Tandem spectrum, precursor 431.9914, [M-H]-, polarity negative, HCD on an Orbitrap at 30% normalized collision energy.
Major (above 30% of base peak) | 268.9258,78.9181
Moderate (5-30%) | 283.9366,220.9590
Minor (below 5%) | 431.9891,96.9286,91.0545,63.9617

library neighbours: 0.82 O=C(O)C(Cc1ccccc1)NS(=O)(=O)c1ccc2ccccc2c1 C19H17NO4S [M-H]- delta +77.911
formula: C19H16BrNO4S
precursor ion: C19H15BrNO4S-
smiles: O=C(O)C(Cc1ccccc1)NS(=O)(=O)c1ccc(Br)c2ccccc12
